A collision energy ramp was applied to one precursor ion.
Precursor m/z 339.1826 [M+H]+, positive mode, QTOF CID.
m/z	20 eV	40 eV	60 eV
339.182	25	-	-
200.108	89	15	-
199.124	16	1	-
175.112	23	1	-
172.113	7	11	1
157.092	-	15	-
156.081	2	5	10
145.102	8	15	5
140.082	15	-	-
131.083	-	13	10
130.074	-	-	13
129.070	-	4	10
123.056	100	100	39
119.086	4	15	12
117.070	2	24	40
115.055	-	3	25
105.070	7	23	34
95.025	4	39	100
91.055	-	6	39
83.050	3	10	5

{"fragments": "199.124 C13H15N2+; 175.112 C12H15O+; 145.102 C11H13+; 123.056 C6H7N2O+; 119.086 C9H11+; 117.070 C9H9+; 115.055 C9H7+; 105.070 C8H9+", "formula": "C19H22N4O2", "smiles": "CCn1ccc(-c2nc(C3(c4ccc(C)cc4)CCOCC3)no2)n1"}
